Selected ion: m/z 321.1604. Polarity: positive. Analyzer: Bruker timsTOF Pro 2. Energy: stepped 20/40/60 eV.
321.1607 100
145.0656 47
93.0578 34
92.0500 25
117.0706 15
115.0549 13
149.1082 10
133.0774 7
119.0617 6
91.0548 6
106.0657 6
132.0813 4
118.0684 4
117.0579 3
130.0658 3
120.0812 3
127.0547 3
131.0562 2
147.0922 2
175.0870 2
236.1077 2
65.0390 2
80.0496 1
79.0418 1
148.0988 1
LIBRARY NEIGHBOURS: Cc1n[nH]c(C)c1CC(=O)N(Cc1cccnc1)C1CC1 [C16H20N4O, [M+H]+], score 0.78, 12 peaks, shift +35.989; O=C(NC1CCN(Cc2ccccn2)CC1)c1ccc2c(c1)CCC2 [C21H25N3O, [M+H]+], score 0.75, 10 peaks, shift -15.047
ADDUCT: [M+H]+
NEUTRAL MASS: 320.1525
CANDIDATE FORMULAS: C20H20N2O2 (+2.0 ppm), C12H21F5N2O2 (+2.5 ppm), C10H18F2N8O2 (+3.3 ppm), C16H26ClFO3 (-7.3 ppm), C11H23F3N2O5 (-8.7 ppm); 34 CHNOPSFCl formulas within 10 ppm
FORMULA: C20H20N2O2
GROUPS: amide, benzene ring, pyridine, furan
SMILES: c1c(C(C)C(=O)N(Cc2cccnc2)C2CC2)oc2ccccc12
NAME: 2-(1-benzofuran-2-yl)-N-cyclopropyl-N-[(pyridin-3-yl)methyl]propanamide
